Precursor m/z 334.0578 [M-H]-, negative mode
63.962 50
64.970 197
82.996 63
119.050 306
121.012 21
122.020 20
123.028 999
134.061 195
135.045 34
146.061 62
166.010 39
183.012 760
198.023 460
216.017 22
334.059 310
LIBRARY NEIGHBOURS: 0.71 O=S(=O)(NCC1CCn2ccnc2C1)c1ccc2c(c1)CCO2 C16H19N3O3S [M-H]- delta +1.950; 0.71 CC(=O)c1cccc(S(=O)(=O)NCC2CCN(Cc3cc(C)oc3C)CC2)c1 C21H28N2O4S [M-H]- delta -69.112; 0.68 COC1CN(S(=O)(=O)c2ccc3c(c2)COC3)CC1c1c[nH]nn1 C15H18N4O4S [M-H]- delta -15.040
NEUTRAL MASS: 335.0650
CANDIDATE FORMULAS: C16H17NO3S2 (+0.3 ppm), C11H12F3N5O2S (-3.9 ppm), C9H15F2NO10 (-4.0 ppm), C15H12F2N3O2P (+4.6 ppm), C9H14FN7O2S2 (+4.9 ppm); 45 CHNOPSFCl formulas within 5 ppm
FORMULA: C16H17NO3S2
PRECURSOR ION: C16H16NO3S2-
SMILES: CC(=O)c1cccc(S(=O)(=O)NCC2(c3cccs3)CC2)c1
INSTRUMENT: Orbitrap ID-X
COLLISION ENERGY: 45% (normalized)
